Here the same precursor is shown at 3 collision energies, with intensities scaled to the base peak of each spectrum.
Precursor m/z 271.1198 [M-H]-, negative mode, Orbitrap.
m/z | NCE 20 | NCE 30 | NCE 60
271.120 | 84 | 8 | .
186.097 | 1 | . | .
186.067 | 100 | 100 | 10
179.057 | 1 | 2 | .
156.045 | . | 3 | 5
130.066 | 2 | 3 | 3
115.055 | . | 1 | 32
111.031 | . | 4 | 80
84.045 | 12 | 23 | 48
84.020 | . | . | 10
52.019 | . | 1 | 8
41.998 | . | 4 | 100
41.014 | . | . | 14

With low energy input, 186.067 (C10H8N3O-) is the prominent product ion; with high energy input, 41.998 (CNO-) is.
- Write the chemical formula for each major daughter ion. 186.067 C10H8N3O-; 111.031 C3H3N4O-; 84.045 C4H6NO-; 84.020 C2H2N3O-; 41.998 CNO-
- Formula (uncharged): C14H16N4O2
- Structure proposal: N(C(=O)C1CC1)C(Cc1ccccc1)c1n[nH]c(=O)[nH]1
